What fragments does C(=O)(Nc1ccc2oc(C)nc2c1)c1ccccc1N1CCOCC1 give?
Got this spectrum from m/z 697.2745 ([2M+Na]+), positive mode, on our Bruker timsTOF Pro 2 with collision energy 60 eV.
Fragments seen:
abundant, over 30%: 360.132 [C19H19N3NaO3+]
less abundant, 5 to 30%: 96.079 [C4H11NNa+]
